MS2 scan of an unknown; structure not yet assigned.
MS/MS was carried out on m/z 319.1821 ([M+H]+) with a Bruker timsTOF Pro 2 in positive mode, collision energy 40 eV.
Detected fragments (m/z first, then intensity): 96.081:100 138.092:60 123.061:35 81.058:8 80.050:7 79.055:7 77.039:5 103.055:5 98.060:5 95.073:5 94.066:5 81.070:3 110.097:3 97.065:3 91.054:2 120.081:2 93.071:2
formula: C18H23FN2O2
smiles: Cc1noc(C)c1C(C)(C)NC(=O)CC(C)c1ccc(F)cc1
